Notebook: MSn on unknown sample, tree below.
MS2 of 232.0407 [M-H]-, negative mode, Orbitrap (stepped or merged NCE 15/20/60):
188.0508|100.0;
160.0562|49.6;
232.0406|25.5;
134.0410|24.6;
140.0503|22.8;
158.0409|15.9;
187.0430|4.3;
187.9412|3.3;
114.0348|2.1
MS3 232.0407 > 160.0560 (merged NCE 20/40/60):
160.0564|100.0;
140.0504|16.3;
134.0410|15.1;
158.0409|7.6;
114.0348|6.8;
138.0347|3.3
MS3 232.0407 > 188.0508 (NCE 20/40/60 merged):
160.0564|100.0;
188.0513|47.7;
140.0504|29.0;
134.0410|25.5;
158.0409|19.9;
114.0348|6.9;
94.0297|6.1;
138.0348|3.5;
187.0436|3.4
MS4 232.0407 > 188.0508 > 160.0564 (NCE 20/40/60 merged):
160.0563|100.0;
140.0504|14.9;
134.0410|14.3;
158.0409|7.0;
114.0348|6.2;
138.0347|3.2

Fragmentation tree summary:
C12H7FNO3- -(C2O3)-> C10H7FN-
C12H7FNO3- -(CO2)-> C11H7FNO- -(CO)-> C10H7FN-
- Deduce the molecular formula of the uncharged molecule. C12H8FNO3
- Molecular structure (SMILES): O=C(O)c1ccc(=O)n(-c2ccc(F)cc2)c1
